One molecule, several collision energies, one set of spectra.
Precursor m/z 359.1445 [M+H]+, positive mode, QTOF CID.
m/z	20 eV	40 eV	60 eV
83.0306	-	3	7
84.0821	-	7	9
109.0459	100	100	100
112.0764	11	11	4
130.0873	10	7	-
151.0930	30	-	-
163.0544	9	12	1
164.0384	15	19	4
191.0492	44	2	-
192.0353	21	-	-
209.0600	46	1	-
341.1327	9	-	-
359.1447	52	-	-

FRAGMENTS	164.0384 C5H10NO3S+; 151.0930 C10H12F+; 112.0764 C6H10NO+; 109.0459 C7H6F+
FORMULA	C16H23FN2O4S
SMILES	C1CC(C(=O)O)CCN1S(=O)(=O)NC(CC)Cc1ccc(F)cc1
